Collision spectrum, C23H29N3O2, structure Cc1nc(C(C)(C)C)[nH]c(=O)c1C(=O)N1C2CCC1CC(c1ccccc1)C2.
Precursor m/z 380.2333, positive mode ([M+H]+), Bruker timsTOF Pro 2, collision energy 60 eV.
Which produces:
67.055=3 [C5H7+];
68.998=4;
84.044=2;
84.081=100 [C5H10N+];
91.055=33 [C7H7+];
105.071=4 [C8H9+];
110.024=17;
110.061=8 [C6H8NO+];
115.055=6 [C9H7+];
117.070=8 [C9H9+];
122.084=9 [C7H10N2+];
125.108=58 [C7H13N2+];
127.054=2;
128.063=11 [C10H8+];
129.070=19 [C10H9+];
137.035=3 [C6H5N2O2+];
143.086=5 [C11H11+];
178.074=5 [C9H10N2O2+];
188.143=7 [C13H18N+];
193.098=85 [C10H13N2O2+]
CCS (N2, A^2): 200.2
